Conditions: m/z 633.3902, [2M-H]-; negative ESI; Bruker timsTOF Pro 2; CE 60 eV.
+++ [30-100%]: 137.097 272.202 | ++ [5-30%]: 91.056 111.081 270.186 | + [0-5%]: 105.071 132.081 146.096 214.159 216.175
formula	C19H27NO3
fragments	272.202 C18H26NO-, 270.186 C18H24NO-, 137.097 C9H13O-, 111.081 C7H11O-, 91.056 C7H7-
smiles	C1(C2CCCC2)CN(C(C(=O)O)c2ccccc2C)CCC1O
name	rac-2-[(3R,4R)-3-cyclopentyl-4-hydroxypiperidin-1-yl]-2-(2-methylphenyl)acetic acid
